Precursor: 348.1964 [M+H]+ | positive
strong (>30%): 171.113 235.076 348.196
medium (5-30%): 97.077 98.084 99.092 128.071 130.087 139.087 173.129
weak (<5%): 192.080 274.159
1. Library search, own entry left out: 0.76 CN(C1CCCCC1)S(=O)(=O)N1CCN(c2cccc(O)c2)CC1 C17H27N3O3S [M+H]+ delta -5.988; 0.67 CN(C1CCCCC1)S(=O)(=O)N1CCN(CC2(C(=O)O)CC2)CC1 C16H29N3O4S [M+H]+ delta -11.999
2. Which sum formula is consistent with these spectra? C15H29N3O4S
3. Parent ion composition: C15H30N3O4S+
4. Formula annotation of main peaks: 235.076 C8H15N2O4S+; 173.129 C8H17N2O2+; 171.113 C8H15N2O2+; 99.092 C5H11N2+; 98.084 C5H10N2+
5. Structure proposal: N(C)(C1CCCCC1)S(=O)(=O)N1CCN(CCC(=O)OC)CC1
6. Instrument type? Bruker timsTOF Pro 2
7. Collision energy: stepped 20/40/60 eV
8. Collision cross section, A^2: 184.7
